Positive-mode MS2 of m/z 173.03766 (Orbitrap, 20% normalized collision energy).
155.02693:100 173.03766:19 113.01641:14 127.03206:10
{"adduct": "[M+H]+", "formula": "C6H8N2O2S", "fragments": "155.02693 C6H7N2OS+; 127.03206 C5H7N2S+; 113.01641 C4H5N2S+", "neutral_losses": "H2O (water) to 155.02693; CH2O2 (formic acid (or H2O + CO)) to 127.03206; C2H4O2 (acetic acid) to 113.01641", "smiles": "c1(CCC(=O)O)csc(N)n1"}
